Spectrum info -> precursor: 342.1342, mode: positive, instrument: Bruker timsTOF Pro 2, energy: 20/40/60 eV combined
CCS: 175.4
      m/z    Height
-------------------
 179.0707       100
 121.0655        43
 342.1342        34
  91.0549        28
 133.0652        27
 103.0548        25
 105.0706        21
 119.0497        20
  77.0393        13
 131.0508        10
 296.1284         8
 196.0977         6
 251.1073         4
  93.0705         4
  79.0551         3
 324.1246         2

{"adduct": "[M+H]+", "formula": "C19H19NO5", "smiles": "O=C(O)COc1ccc(CCNC(=O)C2Cc3ccccc3O2)cc1"}
